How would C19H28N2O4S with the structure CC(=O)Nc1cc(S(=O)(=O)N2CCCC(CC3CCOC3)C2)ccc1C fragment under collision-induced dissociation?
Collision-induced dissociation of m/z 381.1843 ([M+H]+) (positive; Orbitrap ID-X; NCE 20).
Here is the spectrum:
Strong, > 30 %: m/z 381.186 [C19H29N2O4S+]	169.146 [C10H19NO+]	168.139 [C10H18NO+]
Medium, 5–30 %: m/z 339.175 [C17H27N2O3S+]	294.074	170.154 [C10H20NO+]	163.055	125.120 [C8H15N+]
